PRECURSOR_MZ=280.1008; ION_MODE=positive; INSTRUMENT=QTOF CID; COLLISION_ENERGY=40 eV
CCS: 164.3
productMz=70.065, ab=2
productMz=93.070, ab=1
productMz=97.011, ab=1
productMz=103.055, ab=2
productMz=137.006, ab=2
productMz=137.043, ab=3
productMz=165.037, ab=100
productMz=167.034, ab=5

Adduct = [M+H]+
Neutral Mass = 279.0929
Formula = C14H17NO3S
Fragments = 165.037 C9H9OS+, 137.043 C8H9S+
Smiles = C1C(C(=O)O)CCN1C(=O)c1cc2c(s1)CCCC2
Name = 1-(4,5,6,7-tetrahydro-1-benzothiophene-2-carbonyl)pyrrolidine-3-carboxylic acid
